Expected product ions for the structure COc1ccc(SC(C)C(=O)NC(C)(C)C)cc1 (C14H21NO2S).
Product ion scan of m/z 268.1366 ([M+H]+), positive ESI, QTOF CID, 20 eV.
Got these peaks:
* 167.054/100 [C9H11OS+]
* 169.050/6
* 212.074/8 [C10H14NO2S+]
CCS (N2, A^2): 161.1
